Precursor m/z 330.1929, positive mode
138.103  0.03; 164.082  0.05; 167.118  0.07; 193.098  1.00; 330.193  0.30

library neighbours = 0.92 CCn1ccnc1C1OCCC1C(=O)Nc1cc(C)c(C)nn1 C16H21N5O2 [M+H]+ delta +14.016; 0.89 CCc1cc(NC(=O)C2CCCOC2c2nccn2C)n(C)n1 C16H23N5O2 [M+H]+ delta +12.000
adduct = [M+H]+
formula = C17H23N5O2
precursor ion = C17H24N5O2+
smiles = CCc1cc(NC(=O)C2CCOC2c2nccn2CC)nc(C)n1
instrument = Bruker timsTOF Pro 2
collision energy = 20 eV
ccs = 181.2
